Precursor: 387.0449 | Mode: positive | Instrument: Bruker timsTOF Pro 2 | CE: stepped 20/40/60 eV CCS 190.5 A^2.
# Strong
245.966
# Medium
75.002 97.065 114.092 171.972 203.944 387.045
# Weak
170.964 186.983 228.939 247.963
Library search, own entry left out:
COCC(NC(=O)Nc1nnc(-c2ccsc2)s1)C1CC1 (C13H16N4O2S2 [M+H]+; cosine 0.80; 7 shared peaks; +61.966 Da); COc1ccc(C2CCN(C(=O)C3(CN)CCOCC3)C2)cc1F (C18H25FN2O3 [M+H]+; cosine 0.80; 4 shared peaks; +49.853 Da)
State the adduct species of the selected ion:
[M+H]+
Neutral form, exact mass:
386.0371
Formula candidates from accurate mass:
C9H15Cl2F3N4O5 (+1.2 ppm), C15H16Cl2N4O2S (+1.4 ppm), C18H18Cl2FO2P (-7.6 ppm); 228 CHNOPSFCl formulas within 10 ppm
Formula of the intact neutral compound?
C15H16Cl2N4O2S
Peak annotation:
245.966 C8H6Cl2N3S+, 228.939 C8H3Cl2N2S+, 114.092 C6H12NO+, 97.065 C6H9O+
Structure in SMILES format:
NC(C(=O)Nc1nnc(-c2c(Cl)cccc2Cl)s1)C1CCOCC1
What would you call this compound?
2-amino-N-[5-(2,6-dichlorophenyl)-1,3,4-thiadiazol-2-yl]-2-(oxan-4-yl)acetamide
